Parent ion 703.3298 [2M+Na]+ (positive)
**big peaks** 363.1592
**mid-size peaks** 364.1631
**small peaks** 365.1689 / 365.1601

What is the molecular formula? C19H21FN4O
Major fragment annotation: 363.1592 C19H21FN4NaO+
Instrument: Bruker timsTOF Pro 2
Energy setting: stepped 20/40/60 eV
Collision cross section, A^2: 239.7
